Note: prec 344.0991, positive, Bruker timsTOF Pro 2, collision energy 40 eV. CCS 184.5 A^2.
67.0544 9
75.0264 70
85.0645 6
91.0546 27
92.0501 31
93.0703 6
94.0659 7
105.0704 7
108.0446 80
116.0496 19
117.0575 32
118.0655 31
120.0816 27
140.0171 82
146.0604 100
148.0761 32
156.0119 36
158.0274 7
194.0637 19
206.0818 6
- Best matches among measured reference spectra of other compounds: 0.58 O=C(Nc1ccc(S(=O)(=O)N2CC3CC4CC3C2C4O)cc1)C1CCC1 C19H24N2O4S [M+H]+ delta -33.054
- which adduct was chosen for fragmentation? [M+H]+
- What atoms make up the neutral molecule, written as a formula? C15H21NO4S2
- Fragment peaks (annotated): 146.0604 C9H8NO+; 140.0171 C6H6NOS+; 75.0264 C3H7S+
- Top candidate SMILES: CSC(C)C(=O)Nc1ccc(S(=O)(=O)CC2CCCO2)cc1
- Compound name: 2-(methylsulfanyl)-N-{4-[(oxolan-2-yl)methanesulfonyl]phenyl}propanamide
